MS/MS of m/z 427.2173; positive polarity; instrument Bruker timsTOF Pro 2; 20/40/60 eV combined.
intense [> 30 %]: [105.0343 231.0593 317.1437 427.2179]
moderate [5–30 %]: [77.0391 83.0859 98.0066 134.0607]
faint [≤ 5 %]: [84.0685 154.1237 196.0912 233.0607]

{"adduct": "[M+H]+", "formula": "C23H30N4O2S", "smiles": "O=C(NCc1nc(CN2CCN(C(=O)C3CCCCC3)CC2)cs1)c1ccccc1"}
